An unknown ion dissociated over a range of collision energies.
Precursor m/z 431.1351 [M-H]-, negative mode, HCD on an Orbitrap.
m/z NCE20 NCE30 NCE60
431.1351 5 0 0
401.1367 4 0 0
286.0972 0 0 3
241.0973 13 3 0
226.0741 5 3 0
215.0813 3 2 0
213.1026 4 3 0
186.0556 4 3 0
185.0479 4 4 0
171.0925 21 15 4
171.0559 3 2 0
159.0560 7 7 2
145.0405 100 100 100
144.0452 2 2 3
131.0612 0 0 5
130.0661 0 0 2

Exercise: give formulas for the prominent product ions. 241.0973 C14H13N2O2-, 171.0925 C11H11N2-, 145.0405 C8H5N2O-
Neutral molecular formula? C23H20N4O5
Identify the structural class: Amino acids, peptides, and analogues
Annotated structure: CC1(C)C(=O)N2c3ccccc3C3(CC(n4cnc5ccccc5c4=O)C(=O)O3)C2N1O
Compound: Tryptoquivaline G
